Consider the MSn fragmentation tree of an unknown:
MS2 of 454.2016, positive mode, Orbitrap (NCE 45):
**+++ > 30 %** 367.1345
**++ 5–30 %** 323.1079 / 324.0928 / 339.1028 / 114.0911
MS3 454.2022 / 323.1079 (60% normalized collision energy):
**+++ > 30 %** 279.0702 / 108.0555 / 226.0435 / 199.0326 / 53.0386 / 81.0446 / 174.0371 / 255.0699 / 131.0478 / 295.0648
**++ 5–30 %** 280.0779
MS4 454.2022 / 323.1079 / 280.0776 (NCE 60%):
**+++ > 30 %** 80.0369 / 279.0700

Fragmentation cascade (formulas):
C22H28N7O2S+, minus C6H13NO2 gives C16H15N6S+, minus CH3N2 gives C15H12N4S+
1. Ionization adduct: [M+H]+
2. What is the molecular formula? C22H27N7O2S
3. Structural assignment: Cn1nccc1Nc1nccc(-c2cc3c(s2)C(C)(C)N(CCN2CCOCC2)C3=O)n1
